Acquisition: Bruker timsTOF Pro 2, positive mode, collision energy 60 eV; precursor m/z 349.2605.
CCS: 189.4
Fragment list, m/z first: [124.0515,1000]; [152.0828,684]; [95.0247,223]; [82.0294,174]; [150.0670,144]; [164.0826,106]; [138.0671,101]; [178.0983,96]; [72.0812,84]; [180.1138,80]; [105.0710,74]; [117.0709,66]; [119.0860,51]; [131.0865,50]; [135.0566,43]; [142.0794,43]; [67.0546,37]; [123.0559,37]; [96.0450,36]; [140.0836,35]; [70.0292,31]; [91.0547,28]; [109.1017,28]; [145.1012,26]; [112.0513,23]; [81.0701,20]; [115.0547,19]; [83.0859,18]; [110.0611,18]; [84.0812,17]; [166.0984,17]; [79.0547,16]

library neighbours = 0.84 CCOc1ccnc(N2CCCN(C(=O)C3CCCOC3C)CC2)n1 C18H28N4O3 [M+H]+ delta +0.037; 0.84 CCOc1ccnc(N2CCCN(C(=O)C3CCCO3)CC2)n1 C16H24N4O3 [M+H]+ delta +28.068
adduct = [M+H]+
formula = C19H32N4O2
groups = alcohol, tertiary amine, pyrimidine
smiles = CCOc1ccnc(N2CCCN(CC(O)C3CCCCC3)CC2)n1
